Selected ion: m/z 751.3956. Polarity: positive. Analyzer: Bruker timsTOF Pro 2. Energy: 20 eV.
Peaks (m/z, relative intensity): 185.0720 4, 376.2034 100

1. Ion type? [2M+H]+
2. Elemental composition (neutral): C23H25N3O2
3. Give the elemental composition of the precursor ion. C46H51N6O4+
4. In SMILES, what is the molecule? Cc1ccn(-c2ccc(C(=O)N3CCC(COc4ccccc4)CC3)cc2)n1
